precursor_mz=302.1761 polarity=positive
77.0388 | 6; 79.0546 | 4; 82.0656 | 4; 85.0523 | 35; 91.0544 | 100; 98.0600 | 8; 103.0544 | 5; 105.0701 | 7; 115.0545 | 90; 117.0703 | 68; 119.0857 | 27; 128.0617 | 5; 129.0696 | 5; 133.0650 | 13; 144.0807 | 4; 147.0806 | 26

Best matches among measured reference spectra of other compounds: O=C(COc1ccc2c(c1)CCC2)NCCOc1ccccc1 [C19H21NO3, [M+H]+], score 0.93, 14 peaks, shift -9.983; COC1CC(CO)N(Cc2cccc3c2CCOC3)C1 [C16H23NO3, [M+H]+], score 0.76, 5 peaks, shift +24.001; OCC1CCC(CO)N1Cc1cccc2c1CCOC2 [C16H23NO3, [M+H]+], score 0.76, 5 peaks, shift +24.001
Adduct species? [M+H]+
Formula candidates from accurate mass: C8H24FN7O2S (-2.7 ppm), C18H23NO3 (+3.4 ppm), C13H24ClN5O (+6.3 ppm), C12H24N5O2P (+6.8 ppm); 17 CHNOPSFCl formulas within 10 ppm
What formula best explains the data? C18H23NO3
Which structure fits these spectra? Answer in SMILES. O=C(COc1ccc2c(c1)CCC2)N1CCOCC12CCC2
Which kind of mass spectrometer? Bruker timsTOF Pro 2
Energy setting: 60 eV
Collision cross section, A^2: 178.1
